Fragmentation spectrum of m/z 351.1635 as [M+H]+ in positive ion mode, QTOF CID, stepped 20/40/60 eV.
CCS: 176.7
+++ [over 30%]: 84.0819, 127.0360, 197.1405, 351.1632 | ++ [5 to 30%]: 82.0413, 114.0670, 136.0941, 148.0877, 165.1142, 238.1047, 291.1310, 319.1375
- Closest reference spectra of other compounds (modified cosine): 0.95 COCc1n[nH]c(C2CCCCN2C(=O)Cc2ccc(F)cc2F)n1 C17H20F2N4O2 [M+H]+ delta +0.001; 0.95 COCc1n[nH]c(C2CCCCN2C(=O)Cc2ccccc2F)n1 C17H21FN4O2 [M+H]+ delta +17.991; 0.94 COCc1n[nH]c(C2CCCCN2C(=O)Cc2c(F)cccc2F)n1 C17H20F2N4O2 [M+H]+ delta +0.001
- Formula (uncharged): C17H20F2N4O2
- What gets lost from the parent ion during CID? CH4O (methanol) to 319.1375
- Diagnostic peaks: 84.0819 = tetrahydropyridinium (piperidine type)
- Canonical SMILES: C1CCCC(c2nc(COC)n[nH]2)N1C(=O)Cc1cccc(F)c1F
